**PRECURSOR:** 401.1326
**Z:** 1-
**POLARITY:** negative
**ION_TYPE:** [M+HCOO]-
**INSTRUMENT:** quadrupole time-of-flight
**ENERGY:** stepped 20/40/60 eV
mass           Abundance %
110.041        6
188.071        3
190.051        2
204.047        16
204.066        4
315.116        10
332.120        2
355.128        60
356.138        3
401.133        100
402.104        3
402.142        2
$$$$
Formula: C17H19F3N2O3
Smiles: O=C(C1CC(=O)N(c2ccccc2F)C1)N1CCC(O)(C(F)F)CC1
Name: 4-[4-(difluoromethyl)-4-hydroxypiperidine-1-carbonyl]-1-(2-fluorophenyl)pyrrolidin-2-one
